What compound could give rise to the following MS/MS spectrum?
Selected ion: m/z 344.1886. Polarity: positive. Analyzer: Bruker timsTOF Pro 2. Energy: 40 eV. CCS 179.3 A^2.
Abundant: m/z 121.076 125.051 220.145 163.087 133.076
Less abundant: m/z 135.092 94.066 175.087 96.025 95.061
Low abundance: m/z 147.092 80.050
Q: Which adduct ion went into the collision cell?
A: [M+H]+
Q: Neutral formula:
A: C18H22FN5O
Q: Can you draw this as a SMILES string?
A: Cn1cc(C2C(CNc3ccc(F)cn3)CCC(=O)N2C2CC2)cn1
Q: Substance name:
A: (5R,6S)-1-cyclopropyl-5-{[(5-fluoropyridin-2-yl)amino]methyl}-6-(1-methyl-1H-pyrazol-4-yl)piperidin-2-one
